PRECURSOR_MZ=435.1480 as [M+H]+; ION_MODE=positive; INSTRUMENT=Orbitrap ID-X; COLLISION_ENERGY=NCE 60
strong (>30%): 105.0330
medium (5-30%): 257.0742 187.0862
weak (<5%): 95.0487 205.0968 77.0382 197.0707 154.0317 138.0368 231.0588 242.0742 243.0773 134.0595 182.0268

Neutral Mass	434.1413
Formula	C23H22N4O3S
Fragments	257.0742 C14H13N2OS+; 205.0968 C11H13N2O2+; 105.0330 C7H5O+
Diagnostic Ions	105.0330 = benzoyl; 77.0382 = phenyl
Smiles	O=C(CNC(=O)c1ccccc1)NCCSc1ccc(C(=O)Nc2ccccc2)cn1
Name	N-PHENYL-6-({2-[2-(PHENYLFORMAMIDO)ACETAMIDO]ETHYL}SULFANYL)PYRIDINE-3-CARBOXAMIDE
